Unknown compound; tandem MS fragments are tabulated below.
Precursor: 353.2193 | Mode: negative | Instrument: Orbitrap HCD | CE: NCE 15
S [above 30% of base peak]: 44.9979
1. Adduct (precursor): [M+HCOO]-
2. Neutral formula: C16H28N4O2
3. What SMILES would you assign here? CCCCn1ncc(NC(=O)NCC2CCOC(C)C2)c1C
